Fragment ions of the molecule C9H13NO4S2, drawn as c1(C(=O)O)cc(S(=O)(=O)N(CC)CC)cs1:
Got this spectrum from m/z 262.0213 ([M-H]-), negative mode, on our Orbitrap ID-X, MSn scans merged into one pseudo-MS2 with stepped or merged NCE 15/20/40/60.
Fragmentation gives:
above 30% of base peak:
63.9622 64.9700 82.9958 146.9577 189.9997 218.0307
5-30%:
56.9802 80.9802 81.9881 105.9967 262.0206
below 5%:
136.0436
